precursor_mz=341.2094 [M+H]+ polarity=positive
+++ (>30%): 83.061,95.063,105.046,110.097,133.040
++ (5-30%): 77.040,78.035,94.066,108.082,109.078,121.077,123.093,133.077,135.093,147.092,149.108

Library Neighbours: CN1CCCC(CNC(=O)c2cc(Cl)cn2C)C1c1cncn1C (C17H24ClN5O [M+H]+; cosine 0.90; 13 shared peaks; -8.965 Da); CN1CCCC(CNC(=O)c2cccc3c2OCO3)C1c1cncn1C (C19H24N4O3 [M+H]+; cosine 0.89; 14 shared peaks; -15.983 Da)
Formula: C18H24N6O
Fragments: 133.040 C7H5N2O+; 110.097 C7H12N+; 105.046 C6H5N2+
Smiles: CN1CCCC(CNC(=O)c2cc(C#N)cn2C)C1c1cncn1C
Instrument: Bruker timsTOF Pro 2
Collision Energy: 60 eV
Ccs: 191.1
